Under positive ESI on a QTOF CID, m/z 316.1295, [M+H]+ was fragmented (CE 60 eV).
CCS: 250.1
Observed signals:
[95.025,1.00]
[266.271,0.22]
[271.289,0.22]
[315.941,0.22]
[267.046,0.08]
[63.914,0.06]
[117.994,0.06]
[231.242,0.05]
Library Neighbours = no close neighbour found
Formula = C16H17N3O4
Fragments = 95.025 C4H3N2O+
Smiles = CCn1cc(C(=O)N2CCOc3ccccc3C2C(=O)O)cn1
